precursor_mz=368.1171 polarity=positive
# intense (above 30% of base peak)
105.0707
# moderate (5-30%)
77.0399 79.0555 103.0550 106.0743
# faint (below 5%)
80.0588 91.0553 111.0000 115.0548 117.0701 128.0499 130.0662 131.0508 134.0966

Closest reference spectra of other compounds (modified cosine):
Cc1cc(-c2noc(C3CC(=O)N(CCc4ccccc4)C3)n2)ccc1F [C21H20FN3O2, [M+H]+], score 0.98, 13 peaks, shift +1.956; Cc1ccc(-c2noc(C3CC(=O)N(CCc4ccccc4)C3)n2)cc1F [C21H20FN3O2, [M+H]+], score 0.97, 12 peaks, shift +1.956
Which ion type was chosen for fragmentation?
[M+H]+
Theoretical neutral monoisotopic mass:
367.1088
Which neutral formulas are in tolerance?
C20H18ClN3O2 (+2.9 ppm), C15H18ClF4N3O (+6.5 ppm), C8H24ClFN7O2PS (-6.6 ppm); 107 CHNOPSFCl formulas within 10 ppm
Top-ranked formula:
C20H18ClN3O2
Candidate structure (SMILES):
O=C1CC(c2nc(-c3ccccc3Cl)no2)CN1CCc1ccccc1
Compound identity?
4-[3-(2-chlorophenyl)-1,2,4-oxadiazol-5-yl]-1-(2-phenylethyl)pyrrolidin-2-one
MS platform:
Bruker timsTOF Pro 2
Collision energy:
60 eV
CCS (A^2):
182.6
